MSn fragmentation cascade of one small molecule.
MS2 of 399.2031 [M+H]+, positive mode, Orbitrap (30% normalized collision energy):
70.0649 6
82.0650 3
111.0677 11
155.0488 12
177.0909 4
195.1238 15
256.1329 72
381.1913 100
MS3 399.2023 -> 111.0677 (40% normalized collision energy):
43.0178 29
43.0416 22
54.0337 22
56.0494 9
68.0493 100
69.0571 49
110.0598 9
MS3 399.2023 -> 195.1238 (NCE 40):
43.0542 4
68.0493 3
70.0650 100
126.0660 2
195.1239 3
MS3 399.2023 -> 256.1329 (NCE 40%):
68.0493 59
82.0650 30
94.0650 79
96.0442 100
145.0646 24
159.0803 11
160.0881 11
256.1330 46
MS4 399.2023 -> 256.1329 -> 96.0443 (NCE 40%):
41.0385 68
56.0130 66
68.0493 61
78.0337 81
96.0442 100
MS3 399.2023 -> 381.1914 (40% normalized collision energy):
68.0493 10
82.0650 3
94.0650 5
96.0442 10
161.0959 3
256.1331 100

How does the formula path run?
C21H27N4O4+ -(C15H18N3O3)-> C6H9NO+
C21H27N4O4+ -(C12H12O3)-> C9H15N4O+
C21H27N4O4+ -(C5H9N3O2)-> C16H18NO2+ -(C11H12O)-> C5H6NO+
C21H27N4O4+ -(H2O)-> C21H25N4O3+
1. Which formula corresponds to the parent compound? C21H26N4O4
2. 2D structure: CC(=O)Nc1cnn(C2CCN(C(=O)COc3cccc4c3OC(C)(C)C4)C2)c1
